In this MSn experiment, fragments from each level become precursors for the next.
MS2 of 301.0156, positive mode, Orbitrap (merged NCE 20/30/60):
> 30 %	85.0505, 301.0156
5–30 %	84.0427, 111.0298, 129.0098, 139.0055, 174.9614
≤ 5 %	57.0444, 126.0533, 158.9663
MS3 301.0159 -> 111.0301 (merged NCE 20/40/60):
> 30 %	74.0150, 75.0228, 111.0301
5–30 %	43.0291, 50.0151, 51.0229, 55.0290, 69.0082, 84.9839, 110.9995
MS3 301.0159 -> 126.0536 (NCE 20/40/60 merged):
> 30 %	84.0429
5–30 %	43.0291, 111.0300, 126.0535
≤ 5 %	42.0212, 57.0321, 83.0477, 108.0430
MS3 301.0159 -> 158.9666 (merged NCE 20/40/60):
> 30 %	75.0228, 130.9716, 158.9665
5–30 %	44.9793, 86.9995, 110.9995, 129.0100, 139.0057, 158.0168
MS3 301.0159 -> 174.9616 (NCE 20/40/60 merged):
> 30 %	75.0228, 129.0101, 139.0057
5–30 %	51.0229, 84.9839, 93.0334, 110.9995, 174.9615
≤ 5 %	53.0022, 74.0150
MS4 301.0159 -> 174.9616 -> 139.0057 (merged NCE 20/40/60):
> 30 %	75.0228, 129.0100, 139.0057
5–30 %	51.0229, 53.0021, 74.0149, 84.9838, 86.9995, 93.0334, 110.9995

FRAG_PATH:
C10H10ClN4O3S+ -(C7H7ClO2S)-> C3H3N4O+
C10H10ClN4O3S+ -(C6H4ClO2S)-> C4H6N4O+
C10H10ClN4O3S+ -(C4H6N4O2)-> C6H4ClOS+
C10H10ClN4O3S+ -(C4H6N4O)-> C6H4ClO2S+
{"adduct": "[M+H]+", "formula": "C10H9ClN4O3S", "smiles": "O=C(CS(=O)(=O)c1ccc(Cl)cc1)Nc1ncn[nH]1"}
